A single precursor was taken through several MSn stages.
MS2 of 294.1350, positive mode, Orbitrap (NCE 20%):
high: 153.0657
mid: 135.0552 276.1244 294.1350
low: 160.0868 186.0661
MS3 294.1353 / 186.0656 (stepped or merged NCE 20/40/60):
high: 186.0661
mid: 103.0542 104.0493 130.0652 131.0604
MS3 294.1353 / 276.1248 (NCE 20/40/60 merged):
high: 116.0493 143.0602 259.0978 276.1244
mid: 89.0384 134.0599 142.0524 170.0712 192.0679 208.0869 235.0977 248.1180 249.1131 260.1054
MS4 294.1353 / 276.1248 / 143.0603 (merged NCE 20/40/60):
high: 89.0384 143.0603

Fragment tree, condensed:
C16H16N5O+, minus C6H8N2 gives C10H8N3O+
C16H16N5O+, minus H2O gives C16H14N5+, minus C7H7N3 gives C9H7N2+
Question: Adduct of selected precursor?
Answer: [M+H]+
Question: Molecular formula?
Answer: C16H15N5O
Question: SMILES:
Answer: O=C(Nc1cccc(-c2ccn[nH]2)c1)c1n[nH]c2c1CCC2
